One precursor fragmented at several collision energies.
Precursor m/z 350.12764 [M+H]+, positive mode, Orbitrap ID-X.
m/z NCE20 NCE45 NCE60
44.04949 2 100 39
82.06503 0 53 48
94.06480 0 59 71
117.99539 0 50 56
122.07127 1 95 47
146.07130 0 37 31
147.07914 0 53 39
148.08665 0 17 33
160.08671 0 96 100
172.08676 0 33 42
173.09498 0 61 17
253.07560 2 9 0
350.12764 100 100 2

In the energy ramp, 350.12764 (C15H20N5O3S+) starts as the base peak and 160.08671 (C9H10N3+) ends as it.
Major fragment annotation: 172.08676 C10H10N3+, 160.08671 C9H10N3+, 148.08665 C8H10N3+, 147.07914 C8H9N3+, 146.07130 C8H8N3+, 122.07127 C6H8N3+, 117.99539 C3H4NO2S+, 94.06480 C6H8N+. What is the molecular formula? C15H19N5O3S. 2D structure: Cc1noc(C)c1S(=O)(=O)N1CC2CN(c3cnccn3)CC2C1.
